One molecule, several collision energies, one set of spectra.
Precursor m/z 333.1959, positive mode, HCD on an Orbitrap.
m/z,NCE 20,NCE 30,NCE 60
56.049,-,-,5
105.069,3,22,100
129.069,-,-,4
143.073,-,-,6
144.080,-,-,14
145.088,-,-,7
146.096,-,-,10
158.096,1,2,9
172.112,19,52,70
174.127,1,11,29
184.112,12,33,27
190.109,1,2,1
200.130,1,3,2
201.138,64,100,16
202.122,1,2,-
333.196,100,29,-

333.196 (C22H25N2O+) dominates at low energy and 105.069 (C8H9+) at high energy.
Note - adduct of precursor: [M+H]+. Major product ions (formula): 201.138 C13H17N2+; 184.112 C13H14N+; 174.127 C12H16N+; 172.112 C12H14N+; 144.080 C10H10N+; 105.069 C8H9+. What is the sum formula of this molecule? C22H24N2O. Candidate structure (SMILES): c12cn(CC)c3cccc(c13)CN(C(=O)Cc1ccccc1C)CC2. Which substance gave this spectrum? 1-(1-ETHYL-1,3,4,6-TETRAHYDRO-5H-AZEPINO[5,4,3-CD]INDOL-5-YL)-2-(2-METHYLPHENYL)-1-ETHANONE.
